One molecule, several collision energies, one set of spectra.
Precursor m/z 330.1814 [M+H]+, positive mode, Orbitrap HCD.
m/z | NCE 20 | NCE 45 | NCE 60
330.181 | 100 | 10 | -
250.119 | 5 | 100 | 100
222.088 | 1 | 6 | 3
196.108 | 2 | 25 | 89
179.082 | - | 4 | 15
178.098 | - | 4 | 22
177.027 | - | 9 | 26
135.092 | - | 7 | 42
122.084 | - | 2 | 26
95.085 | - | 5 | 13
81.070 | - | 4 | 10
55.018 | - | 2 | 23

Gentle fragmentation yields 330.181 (C18H24N3O3+) as the main ion, while stronger fragmentation makes 250.119 (C12H16N3O3+) the main ion.
1. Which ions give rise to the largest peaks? 250.119 C12H16N3O3+; 196.108 C9H14N3O2+; 179.082 C9H11N2O2+; 178.098 C9H12N3O+; 135.092 C8H11N2+; 122.084 C7H10N2+; 95.085 C7H11+; 81.070 C6H9+
2. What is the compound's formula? C18H23N3O3
3. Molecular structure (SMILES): Cn1cncc1C1CN(C(=O)C2CC3C=CC2CC3)CC1C(=O)O
